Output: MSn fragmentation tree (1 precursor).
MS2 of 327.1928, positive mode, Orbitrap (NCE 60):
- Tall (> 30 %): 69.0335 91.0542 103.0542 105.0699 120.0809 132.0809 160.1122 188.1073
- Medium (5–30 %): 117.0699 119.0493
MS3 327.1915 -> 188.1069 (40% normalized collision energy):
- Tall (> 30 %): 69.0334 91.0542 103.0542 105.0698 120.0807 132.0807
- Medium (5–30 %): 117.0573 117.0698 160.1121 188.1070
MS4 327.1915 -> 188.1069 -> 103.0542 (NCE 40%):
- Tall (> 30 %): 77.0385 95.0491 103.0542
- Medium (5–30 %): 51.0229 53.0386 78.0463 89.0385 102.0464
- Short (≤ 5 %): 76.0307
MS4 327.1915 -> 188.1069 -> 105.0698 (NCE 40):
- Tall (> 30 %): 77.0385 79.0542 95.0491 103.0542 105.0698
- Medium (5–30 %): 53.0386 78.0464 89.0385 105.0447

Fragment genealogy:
C17H23N6O+ -(C5H9N5)-> C12H14NO+ -(C4H7NO)-> C8H7+
C17H23N6O+ -(C5H9N5)-> C12H14NO+ -(C4H5NO)-> C8H9+
Adduct	[M+H]+
Formula	C17H22N6O
Smiles	CN(c1nnnn1Cc1ccc(CN2CCCC2=O)cc1)C1CC1
